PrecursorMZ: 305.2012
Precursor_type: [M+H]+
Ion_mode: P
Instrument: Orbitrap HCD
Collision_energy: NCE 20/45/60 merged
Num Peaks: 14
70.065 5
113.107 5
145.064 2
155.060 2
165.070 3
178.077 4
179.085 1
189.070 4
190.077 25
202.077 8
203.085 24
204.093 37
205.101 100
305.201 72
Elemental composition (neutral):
C21H24N2
Connectivity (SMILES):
C1(CN2CCN(C)CC2)c2ccccc2C=Cc2ccccc21
